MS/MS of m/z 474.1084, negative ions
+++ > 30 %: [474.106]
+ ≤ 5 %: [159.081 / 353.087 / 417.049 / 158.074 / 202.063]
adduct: [M-H]-
formula: C18H23F2N5O4S2
rdbe: 9
class: Thioethers / Aryl thioethers
groups: alcohol, sulfonamide, thioether, benzene ring, pyrimidine, aryl fluoride
smiles: CC(Nc1cc(NS(=O)(=O)N2CCC2)nc(SCc2cccc(F)c2F)n1)C(O)CO
instrument: Orbitrap ID-X
collision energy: 20% (normalized)
